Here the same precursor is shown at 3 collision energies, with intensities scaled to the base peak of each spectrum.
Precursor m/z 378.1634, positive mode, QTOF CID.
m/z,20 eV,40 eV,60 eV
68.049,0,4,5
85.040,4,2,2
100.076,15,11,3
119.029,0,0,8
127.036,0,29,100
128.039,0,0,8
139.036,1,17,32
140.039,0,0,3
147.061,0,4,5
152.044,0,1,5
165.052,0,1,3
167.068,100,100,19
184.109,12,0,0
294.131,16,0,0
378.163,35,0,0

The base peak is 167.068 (C10H9F2+) when the collision energy is low and 127.036 (C7H5F2+) when it is high.
{"adduct": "[M+H]+", "fragments": "294.131 C16H18F2NO2+, 167.068 C10H9F2+, 139.036 C8H5F2+, 127.036 C7H5F2+, 100.076 C5H10NO+", "formula": "C19H21F2N3O3", "smiles": "COC1CC(c2nnc(C)o2)N(C(=O)C2(c3ccc(F)cc3F)CCC2)C1"}
